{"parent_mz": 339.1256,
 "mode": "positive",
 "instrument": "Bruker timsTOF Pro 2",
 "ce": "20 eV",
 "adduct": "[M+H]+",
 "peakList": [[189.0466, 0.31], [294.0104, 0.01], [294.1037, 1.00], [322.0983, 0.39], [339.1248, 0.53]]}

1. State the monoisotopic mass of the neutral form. 338.1179
2. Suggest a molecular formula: C18H15FN4O2
3. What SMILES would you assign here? NC(=O)Cc1ccc(NC(=O)c2ccc(-n3cccn3)c(F)c2)cc1
